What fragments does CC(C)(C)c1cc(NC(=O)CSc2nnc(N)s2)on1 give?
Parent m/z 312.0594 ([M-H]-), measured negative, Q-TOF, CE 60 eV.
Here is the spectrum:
65.9994,0.21 (C3NO-) | 66.0103,0.23 | 72.9866,0.57 | 84.9744,0.04 | 89.9479,1.00 | 107.0117,0.32 | 164.0835,0.21
